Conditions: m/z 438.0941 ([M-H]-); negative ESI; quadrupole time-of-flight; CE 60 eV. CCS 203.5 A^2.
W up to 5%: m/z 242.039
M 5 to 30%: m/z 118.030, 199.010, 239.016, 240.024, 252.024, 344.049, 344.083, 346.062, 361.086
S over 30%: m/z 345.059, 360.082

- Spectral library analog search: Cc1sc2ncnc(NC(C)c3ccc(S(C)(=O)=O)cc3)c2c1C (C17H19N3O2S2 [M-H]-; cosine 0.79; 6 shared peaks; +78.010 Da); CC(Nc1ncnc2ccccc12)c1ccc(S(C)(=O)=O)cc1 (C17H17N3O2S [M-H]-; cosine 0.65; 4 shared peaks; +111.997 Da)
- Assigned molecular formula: C22H21N3O3S2
- Annotated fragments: 344.083 C20H14N3OS-; 242.039 C12H8N3OS-; 240.024 C12H6N3OS-
- Molecular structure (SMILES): COc1ccc(-c2csc3ncnc(NC(C)c4ccc(S(C)(=O)=O)cc4)c23)cc1
